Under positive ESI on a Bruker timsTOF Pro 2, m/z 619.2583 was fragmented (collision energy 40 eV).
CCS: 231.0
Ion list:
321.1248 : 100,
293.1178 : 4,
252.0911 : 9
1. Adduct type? [2M+Na]+
2. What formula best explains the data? C15H15FN6
3. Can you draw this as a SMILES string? Cc1nnnn1Cc1nn(-c2ccc(F)cc2)c2c1CCC2
